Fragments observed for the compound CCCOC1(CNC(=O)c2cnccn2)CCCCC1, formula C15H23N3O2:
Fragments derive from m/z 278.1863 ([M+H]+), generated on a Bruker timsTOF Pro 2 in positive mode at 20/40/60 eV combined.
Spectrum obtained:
- Big peaks (30-100%): 81.0442 99.0797 110.0969 278.1889
- Mid-size peaks (5-30%): 79.0544 81.0698 91.0542 93.0696 95.0861 124.0522 218.1306
Collision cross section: 179.8
